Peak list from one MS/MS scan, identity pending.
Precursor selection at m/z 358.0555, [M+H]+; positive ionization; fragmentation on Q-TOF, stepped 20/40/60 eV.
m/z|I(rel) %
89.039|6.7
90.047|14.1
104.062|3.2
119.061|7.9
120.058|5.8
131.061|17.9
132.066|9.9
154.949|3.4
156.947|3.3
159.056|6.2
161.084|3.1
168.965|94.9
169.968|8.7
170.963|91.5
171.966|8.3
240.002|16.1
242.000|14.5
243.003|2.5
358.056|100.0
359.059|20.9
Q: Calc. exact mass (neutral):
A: 357.0477
Q: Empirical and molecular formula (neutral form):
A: C17H16BrN3O
Q: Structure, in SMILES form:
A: CN(Cc1ccc(Br)cc1)C(=O)Cn1cnc2ccccc21
Q: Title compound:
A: 2-(1H-1,3-benzodiazol-1-yl)-N-[(4-bromophenyl)methyl]-N-methylacetamide
